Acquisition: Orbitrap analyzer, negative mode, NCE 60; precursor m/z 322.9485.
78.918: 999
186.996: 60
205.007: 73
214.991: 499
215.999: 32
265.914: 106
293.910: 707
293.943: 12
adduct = [M-H]-
formula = C12H9BrN2O2S
fragments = 293.910 C10H3BrN2O2S-; 265.914 C9H3BrN2OS-; 215.999 C10H4N2O2S-; 214.991 C10H3N2O2S-; 186.996 C9H3N2OS-; 78.918 Br-
diagnostic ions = 78.918 = bromide
smiles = CCOc1c(Br)ccc2c1sc1nc[nH]c(=O)c12
